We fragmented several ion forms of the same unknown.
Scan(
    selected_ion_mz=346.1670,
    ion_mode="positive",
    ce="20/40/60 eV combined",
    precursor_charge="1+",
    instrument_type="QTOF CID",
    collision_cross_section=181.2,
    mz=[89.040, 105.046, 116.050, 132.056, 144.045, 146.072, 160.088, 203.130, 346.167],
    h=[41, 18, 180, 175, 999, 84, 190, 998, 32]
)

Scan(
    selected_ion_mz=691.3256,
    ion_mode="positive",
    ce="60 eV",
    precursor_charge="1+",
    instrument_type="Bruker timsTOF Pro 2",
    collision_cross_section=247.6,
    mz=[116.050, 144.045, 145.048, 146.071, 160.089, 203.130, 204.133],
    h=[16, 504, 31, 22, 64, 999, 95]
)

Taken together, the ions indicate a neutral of 345.1597 from 346.1670 as [M+H]+, 345.1592 from 691.3256 as [2M+H]+.
State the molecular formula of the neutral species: C20H19N5O. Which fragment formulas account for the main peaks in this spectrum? from the [2M+H]+ precursor, 203.130 C11H15N4+; 160.089 C9H10N3+; 144.045 C9H6NO+. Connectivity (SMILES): N#Cc1cccnc1N1CCCN(C(=O)c2c[nH]c3ccccc23)CC1.
